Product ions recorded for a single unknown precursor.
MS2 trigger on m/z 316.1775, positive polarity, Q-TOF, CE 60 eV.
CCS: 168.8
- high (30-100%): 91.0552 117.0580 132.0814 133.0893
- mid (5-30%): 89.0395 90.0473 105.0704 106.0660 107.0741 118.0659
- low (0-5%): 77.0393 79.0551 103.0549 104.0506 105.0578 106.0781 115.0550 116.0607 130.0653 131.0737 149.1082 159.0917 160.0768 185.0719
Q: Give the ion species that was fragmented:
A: [M+H]+
Q: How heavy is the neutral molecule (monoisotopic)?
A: 315.1695
Q: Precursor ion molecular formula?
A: C16H22N5O2+
Q: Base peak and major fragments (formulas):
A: 133.0893 C9H11N+, 132.0814 C9H10N+, 118.0659 C8H8N+, 117.0580 C8H7N+, 106.0660 C7H8N+, 91.0552 C7H7+, 90.0473 C7H6+, 89.0395 C7H5+
Q: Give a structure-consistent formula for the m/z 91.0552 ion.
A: C7H7+
Q: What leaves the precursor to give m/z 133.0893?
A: C7H11N4O2
Q: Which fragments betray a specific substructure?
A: 91.0552 = benzyl/tropylium
Q: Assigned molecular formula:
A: C16H21N5O2
Q: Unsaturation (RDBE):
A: 9
Q: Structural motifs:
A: amide, aniline nitrogen, urea, benzene ring, pyrazole
Q: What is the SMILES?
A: C(c1cccc(NC(C)C(=O)NC(N)=O)c1)n1nc(C)cc1C
